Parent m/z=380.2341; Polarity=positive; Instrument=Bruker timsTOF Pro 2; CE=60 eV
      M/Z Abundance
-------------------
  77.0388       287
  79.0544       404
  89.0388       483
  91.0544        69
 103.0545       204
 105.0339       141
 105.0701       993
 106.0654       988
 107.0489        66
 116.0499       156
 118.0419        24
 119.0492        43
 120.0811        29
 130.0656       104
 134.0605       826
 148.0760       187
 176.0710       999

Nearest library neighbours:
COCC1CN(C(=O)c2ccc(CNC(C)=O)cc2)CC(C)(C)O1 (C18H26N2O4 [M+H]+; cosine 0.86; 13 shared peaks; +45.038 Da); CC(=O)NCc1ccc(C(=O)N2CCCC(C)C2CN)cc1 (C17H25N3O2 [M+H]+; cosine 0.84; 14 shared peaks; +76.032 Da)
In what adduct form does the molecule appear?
[M+H]+
What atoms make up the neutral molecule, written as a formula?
C23H29N3O2
Fragment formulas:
176.0710 C10H10NO2+, 106.0654 C7H8N+, 105.0701 C8H9+
Which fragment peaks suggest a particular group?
105.0339 = benzoyl, 77.0388 = phenyl
Can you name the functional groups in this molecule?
amide; tertiary amine; benzene ring; pyrrolidine
Annotation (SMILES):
c1(CCN2CCC(CNC(=O)c3ccc(CNC(C)=O)cc3)C2)ccccc1
